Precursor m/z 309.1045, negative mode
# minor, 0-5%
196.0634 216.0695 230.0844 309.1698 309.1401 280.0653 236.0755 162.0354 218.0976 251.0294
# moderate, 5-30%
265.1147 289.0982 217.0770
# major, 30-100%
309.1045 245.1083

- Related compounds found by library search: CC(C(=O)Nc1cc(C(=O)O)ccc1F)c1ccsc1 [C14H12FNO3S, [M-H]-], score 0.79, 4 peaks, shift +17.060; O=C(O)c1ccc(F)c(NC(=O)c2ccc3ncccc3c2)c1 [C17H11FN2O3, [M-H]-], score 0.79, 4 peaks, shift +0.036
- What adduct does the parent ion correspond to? [M-H]-
- So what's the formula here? C15H16F2N2O3
- Write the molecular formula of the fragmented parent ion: C15H15F2N2O3-
- Give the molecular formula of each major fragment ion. 289.0982 C15H14FN2O3-; 265.1147 C14H15F2N2O-; 245.1083 C14H14FN2O-
- What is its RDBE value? 8
- Give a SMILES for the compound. CCCNc1c(F)cc2c(=O)c(C(=O)O)cn(CC)c2c1F
- Instrument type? Orbitrap ID-X
- CE: NCE 20
